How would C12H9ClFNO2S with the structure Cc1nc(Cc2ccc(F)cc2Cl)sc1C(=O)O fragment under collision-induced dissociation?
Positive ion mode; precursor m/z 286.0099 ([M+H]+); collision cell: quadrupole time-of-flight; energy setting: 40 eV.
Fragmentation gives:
72.0028 0.05
83.0131 0.06
84.0448 0.05
85.0109 0.11
86.0060 0.06
87.9978 0.07
100.0216 0.15
110.0062 0.11
112.0217 0.09
128.0167 0.19
143.0061 0.33
156.0117 1.00
286.0098 0.04
Collision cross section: 157.9
